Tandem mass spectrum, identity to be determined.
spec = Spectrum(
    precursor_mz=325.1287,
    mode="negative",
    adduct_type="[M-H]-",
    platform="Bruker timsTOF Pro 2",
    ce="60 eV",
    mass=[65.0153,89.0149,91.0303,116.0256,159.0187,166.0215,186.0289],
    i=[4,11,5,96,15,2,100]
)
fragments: 186.0289 C7H3F3N3-; 159.0187 C6H2F3N2-; 116.0256 C6H2N3-
formula: C15H17F3N4O
groups: amide, aniline nitrogen, nitrile, pyridine, trifluoromethyl
smiles: N#Cc1ccc(C(F)(F)F)nc1NCCNC(=O)C1CCCC1
